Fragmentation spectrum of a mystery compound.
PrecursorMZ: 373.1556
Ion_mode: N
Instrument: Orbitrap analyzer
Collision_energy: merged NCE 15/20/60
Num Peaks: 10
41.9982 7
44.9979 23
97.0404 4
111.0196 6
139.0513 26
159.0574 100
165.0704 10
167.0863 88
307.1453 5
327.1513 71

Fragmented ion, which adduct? [M+HCOO]-. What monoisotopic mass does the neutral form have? 328.1587. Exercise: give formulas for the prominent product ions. 327.1513 C19H20FN2O2-, 307.1453 C19H19N2O2-, 167.0863 C13H11-, 165.0704 C13H9-, 159.0574 C6H8FN2O2-, 139.0513 C6H7N2O2-, 111.0196 C4H3N2O2-, 41.9982 CNO-. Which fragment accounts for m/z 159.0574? C6H8FN2O2-. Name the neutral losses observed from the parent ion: CH2O2 (formic acid from the adduct) to 327.1513. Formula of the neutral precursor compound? C19H21FN2O2. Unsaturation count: 10. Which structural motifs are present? amide; benzene ring. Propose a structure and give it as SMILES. CC(NC(=O)C(c1ccccc1)c1ccccc1)C(=O)NCCF.
